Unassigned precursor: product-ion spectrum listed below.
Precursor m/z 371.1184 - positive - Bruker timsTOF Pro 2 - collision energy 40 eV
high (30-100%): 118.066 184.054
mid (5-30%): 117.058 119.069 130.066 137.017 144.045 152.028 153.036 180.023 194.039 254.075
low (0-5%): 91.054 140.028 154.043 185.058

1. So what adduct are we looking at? [M+H]+
2. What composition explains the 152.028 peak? C6H6N3S+
3. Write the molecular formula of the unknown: C18H18N4O3S
4. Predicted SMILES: COCc1nc(Cc2noc(C3Cc4ccccc4N3C(C)=O)n2)cs1
